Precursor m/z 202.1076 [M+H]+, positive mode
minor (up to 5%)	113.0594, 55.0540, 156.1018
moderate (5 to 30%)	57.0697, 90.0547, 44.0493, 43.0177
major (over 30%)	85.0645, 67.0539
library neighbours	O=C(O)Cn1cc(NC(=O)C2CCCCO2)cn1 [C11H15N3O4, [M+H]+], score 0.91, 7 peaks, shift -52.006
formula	C9H15NO4
fragments	85.0645 C5H9O+; 67.0539 C5H7+; 57.0697 C4H9+
groups	carboxylic acid; amide
smiles	CC(NC(=O)C1CCOCC1)C(=O)O
instrument	Orbitrap ID-X
collision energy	NCE 30%
